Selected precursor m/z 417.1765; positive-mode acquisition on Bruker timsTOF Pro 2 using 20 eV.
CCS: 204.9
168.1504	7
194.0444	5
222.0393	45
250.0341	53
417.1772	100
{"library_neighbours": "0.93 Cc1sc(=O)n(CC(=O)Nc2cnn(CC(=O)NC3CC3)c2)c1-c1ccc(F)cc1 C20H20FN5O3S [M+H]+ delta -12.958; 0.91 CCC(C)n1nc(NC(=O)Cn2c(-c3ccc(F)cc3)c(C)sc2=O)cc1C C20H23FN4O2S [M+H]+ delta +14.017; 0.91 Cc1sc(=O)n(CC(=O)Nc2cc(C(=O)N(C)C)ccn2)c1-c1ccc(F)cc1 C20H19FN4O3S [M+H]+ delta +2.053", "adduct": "[M+H]+", "formula": "C21H25FN4O2S", "fragments": "250.0341 C12H9FNO2S+; 222.0393 C11H9FNOS+; 194.0444 C10H9FNS+; 168.1504 C9H18N3+", "groups": "amide, benzene ring, pyrazole, thiazole, aryl fluoride", "smiles": "CCc1c(NC(=O)Cn2c(-c3ccc(F)cc3)c(C)sc2=O)cnn1CC(C)C"}
